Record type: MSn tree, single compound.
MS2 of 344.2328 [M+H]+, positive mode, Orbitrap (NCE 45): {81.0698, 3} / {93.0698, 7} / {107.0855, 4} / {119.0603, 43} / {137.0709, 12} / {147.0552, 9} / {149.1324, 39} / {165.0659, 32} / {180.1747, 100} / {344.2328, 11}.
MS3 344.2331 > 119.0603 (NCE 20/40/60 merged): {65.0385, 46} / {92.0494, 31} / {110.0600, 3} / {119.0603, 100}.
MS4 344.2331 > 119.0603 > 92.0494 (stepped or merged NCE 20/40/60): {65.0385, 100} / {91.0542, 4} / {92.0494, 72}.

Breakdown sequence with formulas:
C20H30N3O2+ -(C13H23NO2)-> C7H7N2+ -(CHN)-> C6H6N+
Question: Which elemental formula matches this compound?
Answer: C20H29N3O2
Question: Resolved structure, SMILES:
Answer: CN(CC12CC3CC(CC(C3)C1)C2)C(=O)c1cn[nH]c1C1CCOC1
